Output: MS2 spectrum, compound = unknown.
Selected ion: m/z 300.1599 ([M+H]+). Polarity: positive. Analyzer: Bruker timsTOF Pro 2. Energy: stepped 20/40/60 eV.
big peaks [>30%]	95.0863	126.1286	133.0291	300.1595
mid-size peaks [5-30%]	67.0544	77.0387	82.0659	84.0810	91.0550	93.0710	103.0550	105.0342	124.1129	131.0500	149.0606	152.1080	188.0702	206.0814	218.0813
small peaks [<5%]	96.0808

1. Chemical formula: C18H21NO3
2. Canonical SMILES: CN(C(=O)CC1OC(=O)c2ccccc21)C(C1CC1)C1CC1
3. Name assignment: N-(dicyclopropylmethyl)-N-methyl-2-(3-oxo-1,3-dihydro-2-benzofuran-1-yl)acetamide
